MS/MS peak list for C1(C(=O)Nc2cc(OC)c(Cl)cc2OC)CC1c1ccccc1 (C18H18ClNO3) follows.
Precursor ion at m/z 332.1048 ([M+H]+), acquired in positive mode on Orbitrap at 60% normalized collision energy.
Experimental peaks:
m/e: 91.0539 103.0540 108.0441 115.0540 117.0697 127.0541 145.0646 173.0238
Relative: 11 3 4 33 100 13 89 2
label: [C7H7+] [C8H7+] - [C9H7+] [C9H9+] [C10H7+] [C10H9O+] [C10H5O3+]
